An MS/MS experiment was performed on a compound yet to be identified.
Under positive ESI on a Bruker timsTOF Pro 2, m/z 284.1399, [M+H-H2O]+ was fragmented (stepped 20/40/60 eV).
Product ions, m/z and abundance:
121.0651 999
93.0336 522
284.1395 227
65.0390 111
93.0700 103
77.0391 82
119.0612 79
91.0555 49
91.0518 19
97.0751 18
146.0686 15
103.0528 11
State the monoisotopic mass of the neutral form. 301.1426. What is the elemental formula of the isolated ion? C16H18N3O2+. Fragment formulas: 121.0651 C8H9O+; 93.0336 C6H5O+; 65.0390 C5H5+. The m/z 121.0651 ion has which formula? C8H9O+. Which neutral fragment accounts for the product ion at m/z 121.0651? C8H9N3O. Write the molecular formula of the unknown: C16H19N3O3. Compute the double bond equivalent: 9. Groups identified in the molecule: carboxylic acid; amide; pyrimidine. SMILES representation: O=C(NC1C2CCC(C2)C1C(=O)O)c1ccnc(C2CC2)n1.
